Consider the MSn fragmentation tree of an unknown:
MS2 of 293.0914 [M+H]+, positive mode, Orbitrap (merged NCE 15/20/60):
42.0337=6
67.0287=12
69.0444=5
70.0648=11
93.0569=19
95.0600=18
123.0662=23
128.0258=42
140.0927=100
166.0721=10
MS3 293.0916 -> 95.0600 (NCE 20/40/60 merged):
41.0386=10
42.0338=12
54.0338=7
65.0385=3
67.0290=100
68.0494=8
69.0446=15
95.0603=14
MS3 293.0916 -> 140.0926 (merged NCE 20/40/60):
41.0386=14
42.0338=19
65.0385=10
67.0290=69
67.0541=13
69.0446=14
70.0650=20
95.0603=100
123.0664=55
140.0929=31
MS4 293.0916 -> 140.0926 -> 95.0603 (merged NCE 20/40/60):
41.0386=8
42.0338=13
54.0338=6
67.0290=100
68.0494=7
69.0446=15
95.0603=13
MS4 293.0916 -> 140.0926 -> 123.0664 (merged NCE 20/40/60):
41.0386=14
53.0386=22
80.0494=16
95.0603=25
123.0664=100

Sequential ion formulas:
C12H14ClN6O+ -(C7H7ClN4O)-> C5H7N2+
C12H14ClN6O+ -(C7H4ClNO)-> C5H10N5+ -(H3N3)-> C5H7N2+
C12H14ClN6O+ -(C7H4ClNO)-> C5H10N5+ -(H3N)-> C5H7N4+
{"formula": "C12H13ClN6O", "smiles": "O=C(Nc1cccc(Cl)c1)NC1(c2nn[nH]n2)CCC1"}
